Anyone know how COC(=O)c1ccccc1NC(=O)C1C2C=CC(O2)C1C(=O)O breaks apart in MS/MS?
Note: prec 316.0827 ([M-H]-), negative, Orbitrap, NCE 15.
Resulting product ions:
248.0553	100	C12H10NO5-
150.0552	59	C8H8NO2-
165.0184	30	C8H5O4-
204.0656	14	C11H10NO3-
216.0292	6	C11H6NO4-
137.0236	6	C7H5O3-
316.0812	4	C16H14NO6-
93.0339	3	C6H5O-
96.9925	2	C4HO3-
